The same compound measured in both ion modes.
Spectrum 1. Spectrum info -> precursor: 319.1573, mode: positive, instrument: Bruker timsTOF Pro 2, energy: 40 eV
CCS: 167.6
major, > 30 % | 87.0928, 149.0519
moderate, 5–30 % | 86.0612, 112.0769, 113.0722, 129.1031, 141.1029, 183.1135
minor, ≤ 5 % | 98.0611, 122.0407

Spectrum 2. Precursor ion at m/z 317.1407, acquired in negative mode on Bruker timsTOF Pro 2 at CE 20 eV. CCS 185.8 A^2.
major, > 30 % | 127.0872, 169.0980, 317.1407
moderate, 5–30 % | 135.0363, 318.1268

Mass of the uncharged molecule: 318.1500 from 319.1573 as [M+H]+, 318.1480 from 317.1407 as [M-H]-.
Formula	C16H19FN4O2
Fragments	from the [M+H]+ precursor, 149.0519 C8H6FN2+, 141.1029 C7H13N2O+, 129.1031 C6H13N2O+, 113.0722 C5H9N2O+, 87.0928 C4H11N2+
Smiles	CC(=O)N1CCN(C(=O)CCNc2cccc(F)c2C#N)CC1
